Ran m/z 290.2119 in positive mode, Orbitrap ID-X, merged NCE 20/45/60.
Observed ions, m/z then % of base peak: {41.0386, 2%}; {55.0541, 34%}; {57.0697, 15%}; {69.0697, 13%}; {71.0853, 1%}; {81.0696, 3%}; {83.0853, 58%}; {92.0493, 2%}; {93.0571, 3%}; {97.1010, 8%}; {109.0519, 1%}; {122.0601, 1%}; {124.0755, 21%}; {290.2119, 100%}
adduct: [M+H]+
formula: C18H27NO2
smiles: COc1ccc(NC(=O)C2CC(C)CCC2C(C)C)cc1
